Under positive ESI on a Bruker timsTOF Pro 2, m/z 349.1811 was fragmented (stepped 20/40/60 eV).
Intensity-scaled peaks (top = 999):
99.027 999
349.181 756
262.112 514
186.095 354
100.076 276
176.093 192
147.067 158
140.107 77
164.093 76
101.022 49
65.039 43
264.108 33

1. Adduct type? [M+H]+
2. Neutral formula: C16H24N6OS
3. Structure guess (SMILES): Cc1nc(NCC2(N3CCOCC3)CCSC2)c2cnn(C)c2n1
